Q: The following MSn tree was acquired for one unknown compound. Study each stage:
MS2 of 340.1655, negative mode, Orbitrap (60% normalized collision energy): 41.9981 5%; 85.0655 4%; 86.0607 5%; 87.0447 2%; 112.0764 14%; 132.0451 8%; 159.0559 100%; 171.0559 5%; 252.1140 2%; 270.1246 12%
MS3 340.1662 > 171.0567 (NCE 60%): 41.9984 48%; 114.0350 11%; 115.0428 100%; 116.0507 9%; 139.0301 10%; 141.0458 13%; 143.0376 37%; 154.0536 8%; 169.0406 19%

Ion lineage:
C19H22N3O3- -(C9H15NO2)-> C10H7N2O-
Q: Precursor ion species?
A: [M-H]-
Q: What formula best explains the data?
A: C19H23N3O3
Q: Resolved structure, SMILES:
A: [nH]1ccc2c(NC(=O)C3CCCN(C(=O)CCC)C3)cccc2c1=O
